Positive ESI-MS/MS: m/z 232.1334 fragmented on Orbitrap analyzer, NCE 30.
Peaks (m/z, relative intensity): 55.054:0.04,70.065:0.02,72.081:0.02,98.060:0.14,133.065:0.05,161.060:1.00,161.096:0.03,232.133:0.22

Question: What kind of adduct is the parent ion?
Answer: [M+H]+
Question: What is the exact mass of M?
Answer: 231.1259
Question: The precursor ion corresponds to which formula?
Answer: C14H18NO2+
Question: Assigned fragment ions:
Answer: 161.060 C10H9O2+; 133.065 C9H9O+; 98.060 C5H8NO+
Question: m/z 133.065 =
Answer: C9H9O+
Question: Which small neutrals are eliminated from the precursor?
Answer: C4H9N (pyrrolidine) to 161.060
Question: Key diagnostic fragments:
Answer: 70.065 = pyrrolinium (proline/pyrrolidine immonium)
Question: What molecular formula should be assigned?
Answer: C14H17NO2
Question: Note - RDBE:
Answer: 7
Question: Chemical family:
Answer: Phenylpropanoids and polyketides > Cinnamic acids and derivatives
Question: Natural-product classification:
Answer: Alkaloids / Lysine alkaloids
Question: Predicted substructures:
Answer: amide, methoxy, benzene ring, pyrrolidine
Question: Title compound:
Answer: Piperlotine A
Question: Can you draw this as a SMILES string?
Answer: COc1ccc(C=CC(=O)N2CCCC2)cc1
